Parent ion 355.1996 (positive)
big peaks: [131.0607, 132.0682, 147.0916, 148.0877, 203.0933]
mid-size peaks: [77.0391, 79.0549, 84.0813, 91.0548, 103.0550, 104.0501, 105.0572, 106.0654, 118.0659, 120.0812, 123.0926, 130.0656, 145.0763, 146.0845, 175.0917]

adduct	[M+H]+
neutral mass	354.1917
candidate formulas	C17H22N8O (+1.9 ppm), C12H22F4N8 (+5.6 ppm), C14H32ClN4O2P (-8.0 ppm); 42 CHNOPSFCl formulas within 10 ppm
formula	C17H22N8O
smiles	Cc1nn(C)c(C)c1-c1cc(C(=O)N2CCCC2Cn2cncn2)[nH]n1
name	1',3',5'-trimethyl-5-{2-[(1H-1,2,4-triazol-1-yl)methyl]pyrrolidine-1-carbonyl}-1H,1'H-3,4'-bipyrazole
instrument	Bruker timsTOF Pro 2
collision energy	60 eV
ccs	191.2
